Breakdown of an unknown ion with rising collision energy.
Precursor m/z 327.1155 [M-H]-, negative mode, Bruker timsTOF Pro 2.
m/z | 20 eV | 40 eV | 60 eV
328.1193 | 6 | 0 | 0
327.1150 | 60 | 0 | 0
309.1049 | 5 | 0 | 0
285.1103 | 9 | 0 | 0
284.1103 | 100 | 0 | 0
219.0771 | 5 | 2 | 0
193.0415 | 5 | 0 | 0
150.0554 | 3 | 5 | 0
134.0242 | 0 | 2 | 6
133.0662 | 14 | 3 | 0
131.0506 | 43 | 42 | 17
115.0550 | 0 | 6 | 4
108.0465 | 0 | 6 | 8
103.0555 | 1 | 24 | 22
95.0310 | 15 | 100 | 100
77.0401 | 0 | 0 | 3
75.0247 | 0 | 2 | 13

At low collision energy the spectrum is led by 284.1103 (C17H15FNO2-); at high energy, 95.0310 (C6H4F-) takes over.
Q: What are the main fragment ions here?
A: 284.1103 C17H15FNO2-; 133.0662 C9H9O-; 131.0506 C9H7O-; 103.0555 C8H7-; 95.0310 C6H4F-
Q: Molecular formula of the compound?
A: C18H17FN2O3
Q: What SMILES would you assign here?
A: NC(=O)C(NC(=O)C1OCCc2ccccc21)c1ccc(F)cc1
